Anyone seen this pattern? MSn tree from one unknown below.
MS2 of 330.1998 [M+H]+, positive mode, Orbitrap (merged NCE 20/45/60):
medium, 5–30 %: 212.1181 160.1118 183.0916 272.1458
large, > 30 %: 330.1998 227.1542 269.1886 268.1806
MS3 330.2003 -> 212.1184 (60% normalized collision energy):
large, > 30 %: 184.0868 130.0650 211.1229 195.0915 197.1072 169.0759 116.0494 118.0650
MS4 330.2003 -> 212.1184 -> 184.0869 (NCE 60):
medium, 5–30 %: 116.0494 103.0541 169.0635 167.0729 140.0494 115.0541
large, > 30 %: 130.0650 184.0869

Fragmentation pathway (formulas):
C19H28N3S+ -(C6H14S)-> C13H14N3+ -(C2H4)-> C11H10N3+
{"formula": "C19H27N3S", "smiles": "CCSC1=NC2(CCNCC2)N=C1c1ccc(C(C)(C)C)cc1"}
